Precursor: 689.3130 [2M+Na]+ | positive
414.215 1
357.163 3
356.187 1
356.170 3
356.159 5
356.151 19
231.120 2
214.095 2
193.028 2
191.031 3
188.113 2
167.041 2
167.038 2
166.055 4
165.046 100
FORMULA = C16H23N5OS
PRECURSOR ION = C32H46N10NaO2S2+
FRAGMENTS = 356.151 C16H23N5NaOS+, 165.046 C6H10N2NaS+
SMILES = Cc1cnc(CCNC(=O)Nc2ccnn2C2CCCCC2)s1
INSTRUMENT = Bruker timsTOF Pro 2
COLLISION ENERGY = 60 eV
CCS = 265.6
